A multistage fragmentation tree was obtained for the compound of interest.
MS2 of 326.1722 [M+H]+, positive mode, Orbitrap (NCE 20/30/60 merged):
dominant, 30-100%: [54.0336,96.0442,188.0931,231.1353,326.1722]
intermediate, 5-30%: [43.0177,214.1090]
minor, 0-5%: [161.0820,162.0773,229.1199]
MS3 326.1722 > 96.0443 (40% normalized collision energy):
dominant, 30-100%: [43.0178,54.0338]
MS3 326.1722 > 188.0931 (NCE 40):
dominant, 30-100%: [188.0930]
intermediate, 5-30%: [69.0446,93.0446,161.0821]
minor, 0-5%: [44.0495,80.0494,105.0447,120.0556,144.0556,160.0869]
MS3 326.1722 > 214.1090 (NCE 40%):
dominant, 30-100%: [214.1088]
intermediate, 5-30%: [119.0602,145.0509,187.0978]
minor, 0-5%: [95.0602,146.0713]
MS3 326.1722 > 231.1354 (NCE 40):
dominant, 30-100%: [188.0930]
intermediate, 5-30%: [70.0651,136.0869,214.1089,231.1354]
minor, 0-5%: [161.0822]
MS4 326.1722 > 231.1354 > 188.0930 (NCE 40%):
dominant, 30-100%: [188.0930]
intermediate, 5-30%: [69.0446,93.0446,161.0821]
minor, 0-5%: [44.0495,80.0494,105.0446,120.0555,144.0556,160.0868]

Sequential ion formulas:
C16H20N7O+ -(C11H14N6)-> C5H6NO+
C16H20N7O+ -(C7H10N2O)-> C9H10N5+
C16H20N7O+ -(C5H8N2O)-> C11H12N5+
C16H20N7O+ -(C5H5NO)-> C11H15N6+ -(C2H5N)-> C9H10N5+
1. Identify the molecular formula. C16H19N7O
2. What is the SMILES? Cc1oncc1CN1CCN(c2cc(-n3cccn3)ncn2)CC1
3. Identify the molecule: 4-{4-[(5-methyl-1,2-oxazol-4-yl)methyl]piperazin-1-yl}-6-(1H-pyrazol-1-yl)pyrimidine
